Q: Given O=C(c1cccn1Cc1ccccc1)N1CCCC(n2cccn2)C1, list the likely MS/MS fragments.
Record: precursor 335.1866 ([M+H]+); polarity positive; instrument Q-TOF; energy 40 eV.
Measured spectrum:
91.055 (508, C7H7+), 156.082 (28, C11H10N+), 166.066 (58, C12H8N+), 167.073 (58, C12H9N+), 178.098 (119, C9H12N3O+), 183.069 (53, C10H7N4+), 184.076 (999, C12H10NO+)
CCS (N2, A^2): 169.4
